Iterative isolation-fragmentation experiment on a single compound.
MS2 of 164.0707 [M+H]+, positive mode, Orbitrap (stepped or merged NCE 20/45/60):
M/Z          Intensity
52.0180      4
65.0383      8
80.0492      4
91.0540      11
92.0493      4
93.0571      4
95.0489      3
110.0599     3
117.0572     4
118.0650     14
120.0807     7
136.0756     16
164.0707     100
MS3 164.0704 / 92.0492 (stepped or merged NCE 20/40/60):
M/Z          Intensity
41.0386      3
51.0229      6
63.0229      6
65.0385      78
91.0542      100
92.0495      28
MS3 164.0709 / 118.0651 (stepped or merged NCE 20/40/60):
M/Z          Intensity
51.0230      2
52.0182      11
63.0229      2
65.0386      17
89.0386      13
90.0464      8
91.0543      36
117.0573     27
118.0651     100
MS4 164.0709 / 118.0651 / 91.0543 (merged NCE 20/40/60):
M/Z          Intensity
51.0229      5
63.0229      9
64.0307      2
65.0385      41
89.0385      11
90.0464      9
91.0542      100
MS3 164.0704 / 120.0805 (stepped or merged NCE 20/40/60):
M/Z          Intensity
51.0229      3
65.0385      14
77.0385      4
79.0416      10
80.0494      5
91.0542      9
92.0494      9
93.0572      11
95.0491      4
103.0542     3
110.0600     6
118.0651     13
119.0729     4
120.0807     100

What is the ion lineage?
C9H10NO2+, minus C3H4O2 gives C6H6N+
C9H10NO2+, minus CH2O2 gives C8H8N+, minus CHN gives C7H7+
C9H10NO2+, minus CO2 gives C8H10N+
Which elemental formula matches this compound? C9H9NO2
Enter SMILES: c1(C(=O)O)cncc(C2CC2)c1
What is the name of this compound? 5-cyclopropylnicotinic acid
